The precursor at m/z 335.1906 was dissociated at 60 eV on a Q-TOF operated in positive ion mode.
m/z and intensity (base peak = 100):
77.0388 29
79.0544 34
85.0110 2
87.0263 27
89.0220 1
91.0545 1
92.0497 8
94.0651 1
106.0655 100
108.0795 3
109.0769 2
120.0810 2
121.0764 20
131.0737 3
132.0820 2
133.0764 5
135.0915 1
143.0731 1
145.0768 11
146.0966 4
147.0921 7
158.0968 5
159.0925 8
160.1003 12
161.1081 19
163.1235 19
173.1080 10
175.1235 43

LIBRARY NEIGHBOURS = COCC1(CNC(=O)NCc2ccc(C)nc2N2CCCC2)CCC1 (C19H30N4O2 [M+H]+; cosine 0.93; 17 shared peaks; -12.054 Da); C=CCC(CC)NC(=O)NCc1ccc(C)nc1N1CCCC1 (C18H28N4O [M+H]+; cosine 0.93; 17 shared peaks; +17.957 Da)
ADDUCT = [M+H]+
NEUTRAL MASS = 334.1827
FORMULA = C17H26N4OS
FRAGMENTS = 175.1235 C11H15N2+; 121.0764 C7H9N2+; 106.0655 C7H8N+; 87.0263 C4H7S+; 77.0388 C6H5+
RDBE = 7
GROUPS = urea; thioether; pyridine; pyrrolidine
SMILES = Cc1ccc(CNC(=O)N(C)C2CCSC2)c(N2CCCC2)n1
